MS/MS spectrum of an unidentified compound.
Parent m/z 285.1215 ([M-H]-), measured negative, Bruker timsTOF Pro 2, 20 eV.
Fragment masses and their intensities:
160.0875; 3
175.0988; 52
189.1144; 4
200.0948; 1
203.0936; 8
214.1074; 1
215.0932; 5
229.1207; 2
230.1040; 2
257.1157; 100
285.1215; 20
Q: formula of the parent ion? C12H13N8O-. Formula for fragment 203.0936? C10H11N4O-. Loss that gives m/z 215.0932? CH2N4. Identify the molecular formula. C12H14N8O. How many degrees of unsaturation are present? 10. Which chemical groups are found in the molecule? amide, pyridine. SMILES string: n1ncn(CC(=O)Nc2ccc3nnc(C(C)C)n3c2)n1. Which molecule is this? N-[3-(propan-2-yl)-[1,2,4]triazolo[4,3-a]pyridin-6-yl]-2-(1H-1,2,3,4-tetrazol-1-yl)acetamide.
